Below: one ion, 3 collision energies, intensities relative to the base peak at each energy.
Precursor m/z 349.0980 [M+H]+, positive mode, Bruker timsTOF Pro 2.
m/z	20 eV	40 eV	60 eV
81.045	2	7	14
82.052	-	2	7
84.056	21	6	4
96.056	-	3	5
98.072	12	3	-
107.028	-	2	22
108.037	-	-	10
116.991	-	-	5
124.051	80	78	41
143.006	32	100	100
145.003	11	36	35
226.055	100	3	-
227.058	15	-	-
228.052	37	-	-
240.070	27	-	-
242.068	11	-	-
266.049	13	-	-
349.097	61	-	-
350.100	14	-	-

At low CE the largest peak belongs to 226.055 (C10H10ClFN3+); by high CE, 143.006 (C7H5ClF+) is largest.
Formula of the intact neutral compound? C15H14ClFN6O
What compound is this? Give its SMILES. Cc1n[nH]cc1NC(=O)Nc1ccnn1Cc1ccc(Cl)c(F)c1
